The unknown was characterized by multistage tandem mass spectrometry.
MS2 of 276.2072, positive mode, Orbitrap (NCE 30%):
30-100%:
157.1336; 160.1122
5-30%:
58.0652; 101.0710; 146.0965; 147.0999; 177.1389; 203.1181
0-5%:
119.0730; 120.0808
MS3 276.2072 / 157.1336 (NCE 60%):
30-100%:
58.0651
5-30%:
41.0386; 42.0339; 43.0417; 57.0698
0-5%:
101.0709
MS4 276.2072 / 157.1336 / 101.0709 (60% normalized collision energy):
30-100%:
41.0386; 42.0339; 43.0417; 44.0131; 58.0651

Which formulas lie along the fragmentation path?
C16H26N3O+, minus C8H9N gives C8H17N2O+, minus C4H8 gives C4H9N2O+
What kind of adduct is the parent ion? [M+H]+. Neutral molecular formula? C16H25N3O. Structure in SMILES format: CCC(C)NC(=O)NCC(C)N1CCc2ccccc21.
